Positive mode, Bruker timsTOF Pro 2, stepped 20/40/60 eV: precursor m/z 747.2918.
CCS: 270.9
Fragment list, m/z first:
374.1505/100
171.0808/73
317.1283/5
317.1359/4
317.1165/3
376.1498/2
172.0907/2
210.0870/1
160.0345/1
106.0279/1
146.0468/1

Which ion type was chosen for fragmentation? [2M+H]+. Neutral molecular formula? C22H19N3O3. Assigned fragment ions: 374.1505 C22H20N3O3+, 171.0808 C12H11O+. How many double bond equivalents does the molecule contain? 15. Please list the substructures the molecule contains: amide, methoxy, benzene ring, pyridine. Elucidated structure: c1(-c2cc(C(=O)N(C)Cc3ccc4cc(OC)ccc4c3)no2)cccnc1.
